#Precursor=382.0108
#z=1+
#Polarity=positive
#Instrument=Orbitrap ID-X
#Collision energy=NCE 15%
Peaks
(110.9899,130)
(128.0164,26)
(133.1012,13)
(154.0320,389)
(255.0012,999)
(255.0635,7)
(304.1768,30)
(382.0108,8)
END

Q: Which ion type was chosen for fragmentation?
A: [M+H]+
Q: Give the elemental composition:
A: C16H16BrNO3S
Q: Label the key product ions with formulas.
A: 255.0012 C11H12BrO2+; 154.0320 C7H8NOS+; 110.9899 C5H3OS+
Q: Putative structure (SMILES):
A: CC(NC(=O)c1cccs1)c1cc2c(cc1Br)OCCCO2
